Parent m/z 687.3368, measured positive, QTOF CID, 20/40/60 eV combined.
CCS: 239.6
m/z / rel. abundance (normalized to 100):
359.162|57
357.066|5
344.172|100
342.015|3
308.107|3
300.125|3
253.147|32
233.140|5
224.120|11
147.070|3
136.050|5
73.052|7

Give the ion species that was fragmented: [2M+H]+
State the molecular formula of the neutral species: C17H21N5O3
What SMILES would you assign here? COc1ccccc1C(=O)NCC(=O)NC1CCc2nnc(C)n2C1
